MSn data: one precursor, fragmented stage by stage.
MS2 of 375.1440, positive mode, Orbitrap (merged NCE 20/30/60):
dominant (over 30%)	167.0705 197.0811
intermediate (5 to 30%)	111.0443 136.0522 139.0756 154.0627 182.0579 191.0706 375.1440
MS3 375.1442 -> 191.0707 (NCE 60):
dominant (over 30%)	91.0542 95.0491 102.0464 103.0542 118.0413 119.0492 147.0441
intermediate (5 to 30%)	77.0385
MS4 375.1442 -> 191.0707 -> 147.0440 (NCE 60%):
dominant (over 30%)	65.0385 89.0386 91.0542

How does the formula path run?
C20H23O7+ -(C9H12O4)-> C11H11O3+ -(C2H4O)-> C9H7O2+
Which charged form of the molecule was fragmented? [M+H]+
Neutral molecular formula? C20H22O7
Q: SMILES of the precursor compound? COc1cc2c(cc1OC)C1Oc3c(cc(OC)c(OC)c3OC)C1CO2
Molecule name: 2,3,8,9,10-pentamethoxy-6a,11a-dihydro-6H-[1]benzofuro[3,2-c]chromene
